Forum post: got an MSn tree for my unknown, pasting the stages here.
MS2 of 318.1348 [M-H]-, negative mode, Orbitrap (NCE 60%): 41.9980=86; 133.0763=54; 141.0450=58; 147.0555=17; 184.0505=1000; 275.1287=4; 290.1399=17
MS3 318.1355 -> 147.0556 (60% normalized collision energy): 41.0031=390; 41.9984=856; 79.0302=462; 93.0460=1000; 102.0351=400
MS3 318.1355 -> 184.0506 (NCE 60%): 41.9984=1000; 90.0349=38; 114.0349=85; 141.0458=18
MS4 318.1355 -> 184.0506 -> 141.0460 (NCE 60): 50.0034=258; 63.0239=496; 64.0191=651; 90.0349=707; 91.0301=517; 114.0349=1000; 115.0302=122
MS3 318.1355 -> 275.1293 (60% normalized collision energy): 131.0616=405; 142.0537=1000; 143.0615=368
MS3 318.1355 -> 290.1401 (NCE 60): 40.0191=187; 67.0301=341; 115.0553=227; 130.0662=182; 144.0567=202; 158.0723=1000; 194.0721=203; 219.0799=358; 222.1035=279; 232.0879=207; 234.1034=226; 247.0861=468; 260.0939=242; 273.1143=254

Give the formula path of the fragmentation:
C18H16N5O- -(C10H9N3)-> C8H7N2O-
C18H16N5O- -(C8H10N2)-> C10H6N3O- -(CHNO)-> C9H5N2-
C18H16N5O- -(CHNO)-> C17H15N4-
C18H16N5O- -(CO)-> C17H16N5-
Formula	C18H17N5O
Smiles	O=C(Nc1cccc(-c2ccn[nH]2)c1)c1ncnc2c1CCCC2
